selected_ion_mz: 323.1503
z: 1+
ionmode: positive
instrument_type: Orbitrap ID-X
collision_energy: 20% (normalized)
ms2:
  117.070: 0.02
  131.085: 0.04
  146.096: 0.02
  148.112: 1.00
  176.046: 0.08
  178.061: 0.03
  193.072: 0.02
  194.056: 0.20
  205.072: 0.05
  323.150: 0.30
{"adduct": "[M+H]+", "neutral_mass": "322.1430", "candidate_formulas": "C18H18N4O2 (+0.1 ppm), C10H20ClFN8O (-0.7 ppm), C13H21F3N4S (-2.7 ppm); 22 CHNOPSFCl formulas within 5 ppm", "formula": "C18H18N4O2", "groups": "amide; benzene ring; pyrrolidine; pyrazole; pyrimidine", "smiles": "c12cc(C)nn1cc(C(=O)N1CCC(c3ccccc3)C1)c(=O)[nH]2"}
